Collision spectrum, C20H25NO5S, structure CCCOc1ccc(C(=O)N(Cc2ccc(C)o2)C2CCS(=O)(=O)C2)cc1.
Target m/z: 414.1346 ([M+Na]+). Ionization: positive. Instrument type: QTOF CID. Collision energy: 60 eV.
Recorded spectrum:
Mass | INTENSITY | ion
81.033 | 2 | C5H5O+
95.049 | 100 | C6H7O+
119.087 | 6 | C9H11+
121.030 | 27 | C4H9O2S+
146.094 | 2 | C8H13NNa+
163.077 | 21 | 
CCS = 209.3
